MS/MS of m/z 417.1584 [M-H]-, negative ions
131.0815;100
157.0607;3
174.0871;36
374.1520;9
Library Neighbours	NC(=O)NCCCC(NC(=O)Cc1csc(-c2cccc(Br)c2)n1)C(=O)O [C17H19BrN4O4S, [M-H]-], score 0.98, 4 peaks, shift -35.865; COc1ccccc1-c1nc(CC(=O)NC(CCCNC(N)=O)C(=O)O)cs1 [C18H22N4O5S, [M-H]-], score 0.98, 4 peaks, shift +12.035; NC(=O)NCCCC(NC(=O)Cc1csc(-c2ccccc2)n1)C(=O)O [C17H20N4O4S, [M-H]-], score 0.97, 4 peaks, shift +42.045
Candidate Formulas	C16H28F2O10 (+1.5 ppm), C14H27N8O3PS (-1.8 ppm), C15H23F5N4O4 (+4.1 ppm), C15H32ClFN4O2S2 (+4.2 ppm), C20H26N4O4S (-4.3 ppm); 77 CHNOPSFCl formulas within 5 ppm
Formula	C20H26N4O4S
Class	Organic acids and derivatives > Carboxylic acids and derivatives > Amino acids, peptides, and analogues
Groups	carboxylic acid, amide, urea, benzene ring, thiazole
Smiles	N(C(=O)Cc1csc(-c2ccc(C(C)C)cc2)n1)C(CCCNC(N)=O)C(=O)O
Instrument	Orbitrap ID-X
Collision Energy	NCE 30
